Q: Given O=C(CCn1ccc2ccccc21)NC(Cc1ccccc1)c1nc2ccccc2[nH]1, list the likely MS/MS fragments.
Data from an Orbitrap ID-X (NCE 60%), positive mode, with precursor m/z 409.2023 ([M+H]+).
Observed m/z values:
strong (>30%): 221.108 [C15H13N2+]
medium (5-30%): 69.070 109.076 119.060 [C7H7N2+] 120.081 [C8H10N+] 130.065 [C9H8N+] 206.084 219.092 [C15H11N2+]
